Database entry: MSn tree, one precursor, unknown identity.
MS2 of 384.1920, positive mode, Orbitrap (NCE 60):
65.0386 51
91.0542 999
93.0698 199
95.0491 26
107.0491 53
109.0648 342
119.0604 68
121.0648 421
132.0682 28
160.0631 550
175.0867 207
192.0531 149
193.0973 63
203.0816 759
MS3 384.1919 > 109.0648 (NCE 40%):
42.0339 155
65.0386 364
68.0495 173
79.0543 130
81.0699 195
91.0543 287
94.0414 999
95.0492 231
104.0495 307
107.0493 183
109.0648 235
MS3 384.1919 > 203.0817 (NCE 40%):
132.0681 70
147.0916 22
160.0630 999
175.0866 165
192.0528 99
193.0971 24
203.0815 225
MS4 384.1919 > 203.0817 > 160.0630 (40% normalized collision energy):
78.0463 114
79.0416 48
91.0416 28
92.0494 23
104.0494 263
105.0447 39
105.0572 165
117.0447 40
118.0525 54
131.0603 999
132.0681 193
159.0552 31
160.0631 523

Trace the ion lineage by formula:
C21H26N3O4+ -(C14H17N3O3)-> C7H9O+
C21H26N3O4+ -(C10H15NO2)-> C11H11N2O2+ -(C2H3O)-> C9H8N2O+
Adduct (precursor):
[M+H]+
Candidate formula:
C21H25N3O4
Annotated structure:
N(CCO)(Cc1ccccc1OC)C(=O)c1ccc2c(c1)NC(=O)C(C)N2C
